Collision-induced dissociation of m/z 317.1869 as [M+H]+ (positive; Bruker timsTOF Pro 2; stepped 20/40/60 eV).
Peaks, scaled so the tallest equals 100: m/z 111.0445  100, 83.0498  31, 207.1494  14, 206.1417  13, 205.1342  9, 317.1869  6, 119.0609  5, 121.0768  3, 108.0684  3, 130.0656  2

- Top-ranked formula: C18H24N2O3
- Candidate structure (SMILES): OCc1ccc(CNc2ccccc2N2CCC(CO)CC2)o1
